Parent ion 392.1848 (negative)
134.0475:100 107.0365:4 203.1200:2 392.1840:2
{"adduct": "[M-H]-", "formula": "C20H23N7O2", "rdbe": "13", "smiles": "Cc1cc(C(=O)N2CCCC2)ccc1NC(=O)C(C)n1cnc2c(N)ncnc21", "instrument": "Bruker timsTOF Pro 2", "collision_energy": "40 eV", "ccs": "208.3"}
